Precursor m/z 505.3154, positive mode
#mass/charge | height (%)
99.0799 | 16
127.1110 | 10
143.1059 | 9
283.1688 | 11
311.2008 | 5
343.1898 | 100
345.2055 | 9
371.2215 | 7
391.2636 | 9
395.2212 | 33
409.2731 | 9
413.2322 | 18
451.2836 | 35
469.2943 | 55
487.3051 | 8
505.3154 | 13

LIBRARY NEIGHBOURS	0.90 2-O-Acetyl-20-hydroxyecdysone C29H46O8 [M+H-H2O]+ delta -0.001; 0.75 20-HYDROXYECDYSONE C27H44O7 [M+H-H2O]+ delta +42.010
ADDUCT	[M+H-H2O]+
CANDIDATE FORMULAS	C29H46O8 (-1.1 ppm), C27H45F3O6 (+3.6 ppm), C25H42N6O6 (+4.0 ppm); 69 CHNOPSFCl formulas within 5 ppm
FORMULA	C29H46O8
FRAGMENTS	469.2943 C29H41O5+; 451.2836 C29H39O4+; 413.2322 C25H33O5+; 395.2212 C25H31O4+; 343.1898 C21H27O4+
CLASS	Lipids and lipid-like molecules > Steroids and steroid derivatives
SMILES	CC12CC(O)C(OC(C)=O)CC1C(=O)C=C1C2CCC2(C)C(C(C)(O)C(O)CCC(C)(C)O)CCC12O
NAME	3-O-Acetyl-20-hydroxyecdysone
MAIN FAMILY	Asteraceae
INSTRUMENT	Orbitrap ID-X
COLLISION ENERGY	NCE 15%
